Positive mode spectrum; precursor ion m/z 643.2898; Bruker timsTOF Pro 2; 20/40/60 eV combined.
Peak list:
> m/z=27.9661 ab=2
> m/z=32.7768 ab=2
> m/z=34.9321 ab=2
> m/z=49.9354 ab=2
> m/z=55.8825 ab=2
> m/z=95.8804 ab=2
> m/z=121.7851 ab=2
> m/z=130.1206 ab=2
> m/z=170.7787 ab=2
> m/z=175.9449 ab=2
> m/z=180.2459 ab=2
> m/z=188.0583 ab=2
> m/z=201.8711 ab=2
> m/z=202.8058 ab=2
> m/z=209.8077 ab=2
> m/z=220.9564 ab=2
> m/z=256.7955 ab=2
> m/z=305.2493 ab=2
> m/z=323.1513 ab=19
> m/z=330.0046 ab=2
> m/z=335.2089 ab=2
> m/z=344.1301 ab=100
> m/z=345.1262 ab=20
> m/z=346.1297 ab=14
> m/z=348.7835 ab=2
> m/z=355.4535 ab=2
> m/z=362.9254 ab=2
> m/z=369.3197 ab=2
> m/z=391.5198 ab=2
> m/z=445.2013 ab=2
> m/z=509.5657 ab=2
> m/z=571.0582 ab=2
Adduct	[2M+H]+
Neutral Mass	321.1399
Formula	C17H23NO3S
Groups	ester, lactam, thioether, benzene ring
Smiles	CC(C)CC(=O)OCc1cccc(SC2CCN(C)C2=O)c1
